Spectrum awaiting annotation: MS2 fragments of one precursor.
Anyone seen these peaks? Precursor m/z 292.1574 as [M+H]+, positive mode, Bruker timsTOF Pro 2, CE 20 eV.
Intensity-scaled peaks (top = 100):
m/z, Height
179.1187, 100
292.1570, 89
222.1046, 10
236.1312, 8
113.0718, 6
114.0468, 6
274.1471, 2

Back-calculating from [M+H]+, 292.1574 - 1.0073 yields a neutral mass of 291.1501 Da.
Taking C14H18FN5O from the 16 candidates at 10 ppm (+2.0 ppm error, RDBE 8).
Fragment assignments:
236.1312 C11H15FN5+, loss of C3H4O
179.1187 C10H15N2O+, loss of C4H4FN3
114.0468 C4H5FN3+, loss of C10H14N2O
113.0718 C5H9N2O+, loss of C9H10FN3
Here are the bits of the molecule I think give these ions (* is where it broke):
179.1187 *C1CCC(Cc2nnc(CC)o2)C1
114.0468 *Nc1ncc(F)cn1
113.0718 *Cc1nnc(CC)o1
On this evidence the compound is N-[(1S,3R)-3-[(5-ethyl-1,3,4-oxadiazol-2-yl)methyl]cyclopentyl]-5-fluoropyrimidin-2-amine (C14H18FN5O), SMILES CCc1nnc(CC2CCC(Nc3ncc(F)cn3)C2)o1.
